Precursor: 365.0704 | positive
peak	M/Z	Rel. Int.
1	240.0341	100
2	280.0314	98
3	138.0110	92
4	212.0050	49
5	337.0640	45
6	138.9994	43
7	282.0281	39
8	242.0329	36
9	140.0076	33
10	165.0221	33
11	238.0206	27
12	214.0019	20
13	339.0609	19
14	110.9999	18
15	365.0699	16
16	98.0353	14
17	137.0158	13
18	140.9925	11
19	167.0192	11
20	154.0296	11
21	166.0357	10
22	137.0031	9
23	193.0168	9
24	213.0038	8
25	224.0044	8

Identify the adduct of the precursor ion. [M+H]+
Elemental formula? C13H13ClN8OS
Predicted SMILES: CCn1c(SCC(=O)Nc2nnn[nH]2)nnc1-c1cccc(Cl)c1
Which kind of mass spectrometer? Bruker timsTOF Pro 2
CE: stepped 20/40/60 eV
Collision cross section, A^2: 186.8
